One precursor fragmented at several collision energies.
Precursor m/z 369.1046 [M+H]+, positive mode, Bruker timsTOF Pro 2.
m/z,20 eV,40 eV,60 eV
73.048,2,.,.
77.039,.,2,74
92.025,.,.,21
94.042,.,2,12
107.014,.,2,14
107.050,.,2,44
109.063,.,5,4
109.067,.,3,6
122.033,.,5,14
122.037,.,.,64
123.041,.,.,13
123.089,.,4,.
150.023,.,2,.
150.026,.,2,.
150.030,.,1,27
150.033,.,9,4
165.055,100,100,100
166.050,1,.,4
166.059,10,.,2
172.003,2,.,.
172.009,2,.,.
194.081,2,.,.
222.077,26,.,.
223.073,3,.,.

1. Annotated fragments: 222.077 C11H12NO4+; 94.042 C6H6O+; 92.025 C6H4O+; 77.039 C6H5+
2. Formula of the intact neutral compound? C17H15F3N2O4
3. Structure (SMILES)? N(C(=O)CNC(=O)c1cc(OC)ccc1OC)c1ccc(F)c(F)c1F
